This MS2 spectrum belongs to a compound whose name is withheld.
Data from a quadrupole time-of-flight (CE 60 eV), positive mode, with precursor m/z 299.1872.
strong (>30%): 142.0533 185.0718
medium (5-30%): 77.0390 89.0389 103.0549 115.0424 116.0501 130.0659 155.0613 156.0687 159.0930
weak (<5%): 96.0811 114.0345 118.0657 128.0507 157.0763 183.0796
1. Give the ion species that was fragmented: [M+H]+
2. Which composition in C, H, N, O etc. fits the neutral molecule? C17H22N4O
3. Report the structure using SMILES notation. Cc1cc(C(=O)NCC2CCN(C)C2)nn1-c1ccccc1
